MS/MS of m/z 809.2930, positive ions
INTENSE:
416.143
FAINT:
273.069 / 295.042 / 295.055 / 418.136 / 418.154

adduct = [2M+Na]+
formula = C22H23N3O2S
smiles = Cc1c(-c2ccccc2)[nH]c(SC(C)C(=O)NC(C)c2ccccc2)nc1=O
instrument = Bruker timsTOF Pro 2
collision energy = 20/40/60 eV combined
ccs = 276.3
